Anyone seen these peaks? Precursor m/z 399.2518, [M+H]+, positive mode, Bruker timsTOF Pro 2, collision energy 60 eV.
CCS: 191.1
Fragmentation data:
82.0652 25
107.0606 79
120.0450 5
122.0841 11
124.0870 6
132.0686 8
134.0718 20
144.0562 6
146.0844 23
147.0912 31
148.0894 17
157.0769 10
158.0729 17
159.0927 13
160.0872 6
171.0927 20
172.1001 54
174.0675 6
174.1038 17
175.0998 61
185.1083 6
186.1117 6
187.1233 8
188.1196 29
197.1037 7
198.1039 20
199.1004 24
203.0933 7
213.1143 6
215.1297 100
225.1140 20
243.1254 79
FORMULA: C21H30N6O2
SMILES: CC(=O)N1CCC(CN(C)C(=O)c2cn(-c3nc(C)cc(C)n3)nc2C(C)C)C1
